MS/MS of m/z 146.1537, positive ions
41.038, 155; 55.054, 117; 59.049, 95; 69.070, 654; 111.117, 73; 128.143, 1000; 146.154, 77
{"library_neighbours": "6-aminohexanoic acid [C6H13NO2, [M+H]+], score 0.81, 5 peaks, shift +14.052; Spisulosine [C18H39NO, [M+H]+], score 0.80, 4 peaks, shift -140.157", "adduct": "[M+H]+", "candidate_formulas": "C8H19NO (-1.7 ppm)", "formula": "C8H19NO", "neutral_losses": "H2O (water) to 128.143", "smiles": "CC(N)CCCC(C)(C)O", "name": "heptaminol", "instrument": "Orbitrap ID-X", "collision_energy": "NCE 15/20/60 merged"}
